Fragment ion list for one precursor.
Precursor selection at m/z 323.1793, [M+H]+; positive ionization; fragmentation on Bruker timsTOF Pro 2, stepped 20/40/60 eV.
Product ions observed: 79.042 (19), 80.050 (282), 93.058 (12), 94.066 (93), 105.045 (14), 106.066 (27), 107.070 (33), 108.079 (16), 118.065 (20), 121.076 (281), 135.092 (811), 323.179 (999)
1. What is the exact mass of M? 322.1715
2. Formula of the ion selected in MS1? C17H27N2O2S+
3. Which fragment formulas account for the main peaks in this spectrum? 135.092 C8H11N2+; 121.076 C7H9N2+; 94.066 C6H8N+; 80.050 C5H6N+
4. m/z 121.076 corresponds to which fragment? C7H9N2+
5. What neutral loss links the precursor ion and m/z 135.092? C9H16O2S
6. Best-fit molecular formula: C17H26N2O2S
7. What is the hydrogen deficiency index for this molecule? 6
8. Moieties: sulfonamide, pyridine
9. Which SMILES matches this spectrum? CC(c1ccncc1)N(C)S(=O)(=O)CC1CC2CCCCC21
10. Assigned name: rac-1-[(1R,6R,7S)-bicyclo[4.2.0]octan-7-yl]-N-methyl-N-[1-(pyridin-4-yl)ethyl]methanesulfonamide
